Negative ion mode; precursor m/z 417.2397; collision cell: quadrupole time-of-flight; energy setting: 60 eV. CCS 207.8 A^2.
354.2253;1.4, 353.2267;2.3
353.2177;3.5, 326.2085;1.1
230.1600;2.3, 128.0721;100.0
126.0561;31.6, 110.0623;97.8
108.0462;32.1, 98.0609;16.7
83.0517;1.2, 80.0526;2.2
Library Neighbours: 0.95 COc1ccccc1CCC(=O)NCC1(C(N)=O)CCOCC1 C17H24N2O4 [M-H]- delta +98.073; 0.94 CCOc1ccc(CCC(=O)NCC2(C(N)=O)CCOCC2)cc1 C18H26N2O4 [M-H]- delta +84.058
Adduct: [M+HCOO]-
Candidate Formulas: C22H32N2O3 (+0.5 ppm), C12H30F2N8O3 (+1.6 ppm), C11H32N8O6 (-8.0 ppm), C17H30F2N6O (-9.2 ppm); 30 CHNOPSFCl formulas within 10 ppm
Formula: C22H32N2O3
Smiles: CC1(C)CCC(C)(C)c2cc(C(=O)NCC3(C(N)=O)CCOCC3)ccc21
